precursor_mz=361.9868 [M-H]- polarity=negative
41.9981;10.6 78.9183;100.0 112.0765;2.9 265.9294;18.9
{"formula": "C13H15BrFNO3S", "smiles": "Cc1cc(S(=O)(=O)NC(=O)C2CC2(C)C)cc(Br)c1F", "instrument": "Orbitrap ID-X", "collision_energy": "60% (normalized)"}
